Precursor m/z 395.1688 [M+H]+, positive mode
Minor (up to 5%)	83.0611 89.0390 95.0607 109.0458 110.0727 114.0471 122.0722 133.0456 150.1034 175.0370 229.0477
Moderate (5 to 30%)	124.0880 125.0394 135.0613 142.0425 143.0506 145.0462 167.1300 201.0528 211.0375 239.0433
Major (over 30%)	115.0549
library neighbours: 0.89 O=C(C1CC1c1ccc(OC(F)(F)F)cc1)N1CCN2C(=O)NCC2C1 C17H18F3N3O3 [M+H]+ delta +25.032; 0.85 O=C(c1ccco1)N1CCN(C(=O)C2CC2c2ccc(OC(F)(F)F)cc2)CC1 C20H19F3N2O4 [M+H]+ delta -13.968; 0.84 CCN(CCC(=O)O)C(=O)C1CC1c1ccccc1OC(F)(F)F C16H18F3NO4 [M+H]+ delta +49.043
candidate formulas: C21H27FO4S (+0.3 ppm), C19H21F3N4O2 (-0.3 ppm), C11H26ClF3N8S (-6.7 ppm); 121 CHNOPSFCl formulas within 10 ppm
formula: C19H21F3N4O2
fragments: 211.0375 C11H6F3O+; 145.0462 C7H7F2O+; 125.0394 C7H6FO+
smiles: Cn1cc(N2CCN(C(=O)C3CC3c3ccc(OC(F)(F)F)cc3)CC2)cn1
instrument: Bruker timsTOF Pro 2
collision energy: 60 eV
ccs: 201.1
